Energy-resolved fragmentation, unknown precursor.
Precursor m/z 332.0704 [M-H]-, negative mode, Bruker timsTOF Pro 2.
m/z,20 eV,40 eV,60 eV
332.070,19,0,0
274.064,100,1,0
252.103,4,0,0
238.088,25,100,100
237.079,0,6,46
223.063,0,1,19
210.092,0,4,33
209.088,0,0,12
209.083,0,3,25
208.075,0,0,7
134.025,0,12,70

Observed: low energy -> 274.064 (C15H13ClNO2-) base peak; high energy -> 238.088 (C15H12NO2-) base peak.
FRAGMENTS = 274.064 C15H13ClNO2-; 238.088 C15H12NO2-; 237.079 C15H11NO2-; 223.063 C14H9NO2-; 210.092 C14H12NO-; 134.025 C7H4NO2-
FORMULA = C17H16ClNO4
SMILES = Cc1cc(Cl)c(C(=O)Nc2cccc(OCC(=O)O)c2)cc1C
NAME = 2-[3-(2-chloro-4,5-dimethylbenzamido)phenoxy]acetic acid
